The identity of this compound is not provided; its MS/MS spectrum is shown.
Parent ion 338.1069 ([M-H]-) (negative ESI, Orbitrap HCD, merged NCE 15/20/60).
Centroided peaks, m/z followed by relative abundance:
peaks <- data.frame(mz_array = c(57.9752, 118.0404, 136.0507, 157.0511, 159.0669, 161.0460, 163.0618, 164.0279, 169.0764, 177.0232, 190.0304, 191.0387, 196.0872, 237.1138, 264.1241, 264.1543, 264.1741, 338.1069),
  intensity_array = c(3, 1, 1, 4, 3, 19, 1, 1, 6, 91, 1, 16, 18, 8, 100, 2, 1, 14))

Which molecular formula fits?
C17H17N5OS
What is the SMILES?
Cc1ccc(C)c(NC(=O)CSc2ncnc3nc(C)ncc23)c1
